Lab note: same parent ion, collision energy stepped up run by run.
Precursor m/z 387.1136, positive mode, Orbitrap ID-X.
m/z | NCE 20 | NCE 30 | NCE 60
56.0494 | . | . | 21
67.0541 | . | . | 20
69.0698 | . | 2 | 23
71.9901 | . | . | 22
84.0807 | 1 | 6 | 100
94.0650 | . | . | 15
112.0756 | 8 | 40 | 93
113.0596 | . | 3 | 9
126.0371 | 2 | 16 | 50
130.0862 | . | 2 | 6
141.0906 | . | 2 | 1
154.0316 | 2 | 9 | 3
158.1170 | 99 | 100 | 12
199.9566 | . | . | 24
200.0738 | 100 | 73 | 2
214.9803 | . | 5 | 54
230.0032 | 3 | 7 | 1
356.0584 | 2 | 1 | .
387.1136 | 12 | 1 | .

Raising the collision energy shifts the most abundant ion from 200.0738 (C9H14NO2S+) to 84.0807 (C5H10N+).
Which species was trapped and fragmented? [M+H]+. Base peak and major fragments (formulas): 200.0738 C9H14NO2S+; 158.1170 C8H16NO2+; 126.0371 C6H8NS+; 112.0756 C6H10NO+; 94.0650 C6H8N+; 84.0807 C5H10N+; 71.9901 C2H2NS+; 69.0698 C5H9+. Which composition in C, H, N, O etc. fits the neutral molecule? C17H23ClN2O4S. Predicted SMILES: CCOC(=O)C1CCN(C(=S)Nc2cc(OC)c(Cl)cc2OC)CC1.
